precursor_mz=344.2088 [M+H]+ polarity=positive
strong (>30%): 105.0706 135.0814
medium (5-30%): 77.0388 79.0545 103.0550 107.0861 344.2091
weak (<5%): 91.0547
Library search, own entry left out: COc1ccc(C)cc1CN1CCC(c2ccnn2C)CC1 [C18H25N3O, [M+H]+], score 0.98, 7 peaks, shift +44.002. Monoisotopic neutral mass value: 343.2008. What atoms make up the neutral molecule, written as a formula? C18H25N5O2. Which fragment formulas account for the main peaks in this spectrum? 135.0814 C9H11O+, 105.0706 C8H9+, 79.0545 C6H7+. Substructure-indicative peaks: 77.0388 = phenyl. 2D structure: COc1ccc(C)cc1CN1CCN(C(=O)CCn2cncn2)CC1. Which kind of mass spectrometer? Bruker timsTOF Pro 2. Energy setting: stepped 20/40/60 eV. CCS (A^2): 180.4.
